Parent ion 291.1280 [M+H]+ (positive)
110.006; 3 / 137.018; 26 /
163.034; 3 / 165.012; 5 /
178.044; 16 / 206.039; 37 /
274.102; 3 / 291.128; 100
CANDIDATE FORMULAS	C14H24ClO2P (+1.7 ppm), C11H19FN4O2S (-1.9 ppm), C14H18N4OS (+2.0 ppm), C8H21Cl2FN6 (+6.4 ppm), C15H19N2O2P (+8.0 ppm); 29 CHNOPSFCl formulas within 10 ppm
FORMULA	C14H18N4OS
PRECURSOR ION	C14H19N4OS+
RDBE	8
SMILES	Cc1nc(N)c2c(C)c(C(=O)N3CCCC3C)sc2n1
INSTRUMENT	Bruker timsTOF Pro 2
COLLISION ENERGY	20/40/60 eV combined
CCS	170.8
